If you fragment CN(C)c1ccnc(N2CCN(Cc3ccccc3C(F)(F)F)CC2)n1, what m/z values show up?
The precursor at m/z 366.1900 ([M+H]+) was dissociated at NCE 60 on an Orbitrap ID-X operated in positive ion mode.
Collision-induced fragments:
large, above 30% of base peak: 165.1133. medium, 5-30%: 191.1290	159.0414	140.0816	139.0976. small, below 5%: 163.0977	151.0976	95.0602.
